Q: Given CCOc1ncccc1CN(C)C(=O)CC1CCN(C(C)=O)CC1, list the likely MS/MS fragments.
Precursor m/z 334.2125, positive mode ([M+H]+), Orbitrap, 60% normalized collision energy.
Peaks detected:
mz,intensity,formula
80.049,23,C5H6N+
82.065,4,C5H8N+
83.085,4,C6H11+
96.044,3,C5H6NO+
98.071,3,
99.091,19,
108.044,100,C6H6NO+
110.060,37,C6H8NO+
126.091,9,C7H12NO+
136.075,31,C8H10NO+
167.085,3,
185.071,5,C11H9N2O+
